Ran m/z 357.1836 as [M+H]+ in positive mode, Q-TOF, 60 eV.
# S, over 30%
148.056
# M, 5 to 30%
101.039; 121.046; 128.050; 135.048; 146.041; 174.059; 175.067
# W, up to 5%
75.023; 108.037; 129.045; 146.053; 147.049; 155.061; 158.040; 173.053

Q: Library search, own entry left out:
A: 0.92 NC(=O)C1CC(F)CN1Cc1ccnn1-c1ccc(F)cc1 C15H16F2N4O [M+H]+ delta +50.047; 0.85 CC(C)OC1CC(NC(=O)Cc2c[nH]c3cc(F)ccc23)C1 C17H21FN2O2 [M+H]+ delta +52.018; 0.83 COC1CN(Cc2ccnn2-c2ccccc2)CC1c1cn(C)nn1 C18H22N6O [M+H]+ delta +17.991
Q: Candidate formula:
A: C18H21FN6O
Q: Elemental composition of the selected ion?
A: C18H22FN6O+
Q: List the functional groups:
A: methoxy, tertiary amine, benzene ring, pyrrolidine, pyrazole, aryl fluoride
Q: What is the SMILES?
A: COC1CN(Cc2ccnn2-c2ccc(F)cc2)CC1c1cn(C)nn1
